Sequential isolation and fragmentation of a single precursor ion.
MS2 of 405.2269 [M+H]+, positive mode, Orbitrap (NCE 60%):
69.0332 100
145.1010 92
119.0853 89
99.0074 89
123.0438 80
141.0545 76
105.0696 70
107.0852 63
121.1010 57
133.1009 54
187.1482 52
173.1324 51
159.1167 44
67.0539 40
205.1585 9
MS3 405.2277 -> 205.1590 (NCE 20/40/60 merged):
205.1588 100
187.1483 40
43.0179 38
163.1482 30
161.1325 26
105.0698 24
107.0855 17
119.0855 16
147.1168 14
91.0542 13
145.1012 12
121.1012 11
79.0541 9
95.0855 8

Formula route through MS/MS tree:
C23H33O6+ -(C9H12O5)-> C14H21O+
Question: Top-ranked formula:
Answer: C23H32O6
Question: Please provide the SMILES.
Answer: C(C)(=O)OC1CC(=O)C2(C)C3CC4=C(OC(C)CC4=O)OC3(C)CCC2C1(C)C
